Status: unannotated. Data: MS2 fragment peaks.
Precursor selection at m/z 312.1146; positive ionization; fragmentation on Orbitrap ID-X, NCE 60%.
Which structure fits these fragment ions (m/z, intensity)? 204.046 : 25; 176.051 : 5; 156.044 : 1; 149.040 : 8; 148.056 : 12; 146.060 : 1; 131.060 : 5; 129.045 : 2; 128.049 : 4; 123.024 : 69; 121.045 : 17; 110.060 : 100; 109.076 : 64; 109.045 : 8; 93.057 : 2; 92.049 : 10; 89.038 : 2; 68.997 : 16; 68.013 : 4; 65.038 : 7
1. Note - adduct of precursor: [M+H]+
2. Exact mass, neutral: 311.1070
3. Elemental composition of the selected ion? C17H15FN3O2+
4. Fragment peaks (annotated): 204.046 C11H7FNO2+, 148.056 C9H7FN+, 109.076 C6H9N2+
5. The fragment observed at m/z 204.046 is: C11H7FNO2+
6. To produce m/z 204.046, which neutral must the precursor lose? C6H8N2
7. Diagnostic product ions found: 109.045 = fluorobenzyl
8. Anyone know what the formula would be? C17H14FN3O2
9. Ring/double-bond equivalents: 12
10. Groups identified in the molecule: amide, benzene ring, pyridine, aryl fluoride
11. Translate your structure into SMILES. c1(-c2ccccc2F)cc(CC(=O)NCc2ccccn2)no1
